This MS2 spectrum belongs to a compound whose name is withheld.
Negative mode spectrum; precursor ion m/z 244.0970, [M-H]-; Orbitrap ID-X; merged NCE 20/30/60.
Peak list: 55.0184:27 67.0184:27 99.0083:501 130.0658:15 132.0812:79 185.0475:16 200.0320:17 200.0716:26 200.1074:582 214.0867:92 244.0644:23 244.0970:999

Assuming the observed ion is [M-H]-, M is 244.0970 + 1.0073 = 245.1043 Da.
Within 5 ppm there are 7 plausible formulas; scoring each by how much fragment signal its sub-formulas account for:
C9H16ClN5O -0.3 ppm, 12%
C7H12FN7O2 +2.6 ppm, 12%
C12H17F2NS -2.9 ppm, 43%
C14H15NO3 -3.7 ppm, 97%
C6H17ClFN5O2 -4.9 ppm, 56%
C14H15NO3 explains the most fragment signal, so it is taken as the formula (-3.7 ppm, 8 rings plus double bonds).
MS2 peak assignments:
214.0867 C13H12NO2-, loss of formaldehyde (CH2O)
200.1074 C13H14NO-, loss of carbon dioxide (CO2)
132.0812 C9H10N-, loss of C5H4O3
99.0083 C4H3O3-, loss of C10H11N
Fragment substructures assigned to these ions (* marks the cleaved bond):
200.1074 *C1CC(=O)N(c2ccc3c(c2)CCC3)C1
132.0812 *N(*)c1ccc2c(c1)CCC2
99.0083 *C(=O)CC(*)C(=O)O
Identified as O=C(O)C1CC(=O)N(c2ccc3c(c2)CCC3)C1 (molecular formula C14H15NO3).
